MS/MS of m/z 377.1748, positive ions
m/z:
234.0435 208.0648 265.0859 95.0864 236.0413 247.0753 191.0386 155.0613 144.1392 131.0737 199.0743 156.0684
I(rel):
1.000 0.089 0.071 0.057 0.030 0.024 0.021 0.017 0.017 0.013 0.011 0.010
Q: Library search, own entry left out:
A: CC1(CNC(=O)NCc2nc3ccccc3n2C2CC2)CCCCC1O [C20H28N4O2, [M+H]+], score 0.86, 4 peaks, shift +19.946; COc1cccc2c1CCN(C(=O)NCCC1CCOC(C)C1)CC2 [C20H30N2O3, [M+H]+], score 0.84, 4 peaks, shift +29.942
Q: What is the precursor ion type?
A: [M+H]+
Q: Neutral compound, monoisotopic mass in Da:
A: 376.1666
Q: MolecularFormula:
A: C19H25ClN4O2
Q: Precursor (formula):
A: C19H26ClN4O2+
Q: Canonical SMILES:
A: c1cccc(Cl)c1-n1cc(C)c(NC(=O)N(C)C2CCC(CO)CC2)n1
Q: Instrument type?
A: Bruker timsTOF Pro 2
Q: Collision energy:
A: 40 eV
Q: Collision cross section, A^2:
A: 195.4
